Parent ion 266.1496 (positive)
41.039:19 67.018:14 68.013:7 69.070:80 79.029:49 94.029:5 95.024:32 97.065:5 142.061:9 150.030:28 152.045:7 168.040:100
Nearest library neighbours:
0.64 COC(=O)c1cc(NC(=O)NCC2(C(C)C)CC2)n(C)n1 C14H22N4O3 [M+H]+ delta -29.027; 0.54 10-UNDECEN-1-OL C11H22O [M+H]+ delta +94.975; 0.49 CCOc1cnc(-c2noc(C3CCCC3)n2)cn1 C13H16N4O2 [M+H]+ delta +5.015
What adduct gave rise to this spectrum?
[M+H]+
MONOISOTOPIC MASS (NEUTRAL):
265.1426
Candidate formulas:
C11H21F2N3S (-0.4 ppm), C13H19N3O3 (-1.2 ppm), C7H20N7O2P (+2.7 ppm); 4 CHNOPSFCl formulas within 5 ppm
So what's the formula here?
C13H19N3O3
Which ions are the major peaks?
168.040 C6H6N3O3+; 79.029 C4H3N2+; 69.070 C5H9+
To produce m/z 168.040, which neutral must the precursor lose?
C7H14
Candidate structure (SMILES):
CCOC(=O)c1[nH]nc(NC(=O)C(C)C2CC2)c1C
Instrument:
Orbitrap ID-X
Collision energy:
NCE 60
